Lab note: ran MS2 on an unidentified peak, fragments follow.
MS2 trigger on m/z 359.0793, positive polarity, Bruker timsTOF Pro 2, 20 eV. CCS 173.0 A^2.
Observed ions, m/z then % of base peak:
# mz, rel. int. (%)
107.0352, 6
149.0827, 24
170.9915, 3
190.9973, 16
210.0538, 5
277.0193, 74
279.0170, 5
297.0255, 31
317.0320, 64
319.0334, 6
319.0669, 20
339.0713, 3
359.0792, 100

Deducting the [M+H]+ adduct from the precursor gives 359.0793 - 1.0073 = 358.0720 Da.
A 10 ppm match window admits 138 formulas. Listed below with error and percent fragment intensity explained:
C16H17ClF2N2OS +0.6 ppm, 98%
C15H17F2N2O2PS +1.1 ppm, 98%
C14H13F3N4O2S +2.5 ppm, 98%
C10H18F4O7S +3.0 ppm, 90%
Tie-break: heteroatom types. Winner C14H13F3N4O2S (+2.5 ppm, RDBE 9); runner-up C16H17ClF2N2OS needs more element kinds.
Fragments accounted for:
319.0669 C14H12FN4O2S+, loss of F2H2
317.0320 C11H8F3N4O2S+, loss of propene (C3H6)
297.0255 C11H7F2N4O2S+, loss of C3H7F
277.0193 C11H6FN4O2S+, loss of C3H8F2
149.0827 C7H9N4+, loss of C7H5F3O2S
Fragment-to-structure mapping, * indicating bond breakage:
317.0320 *n1cc(C#N)c(NS(=O)(=O)c2ccccc2C(F)(F)F)n1
149.0827 *Nc1nn(C(C)C)cc1C#N
Formula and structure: C14H13F3N4O2S; CC(C)n1cc(C#N)c(NS(=O)(=O)c2ccccc2C(F)(F)F)n1
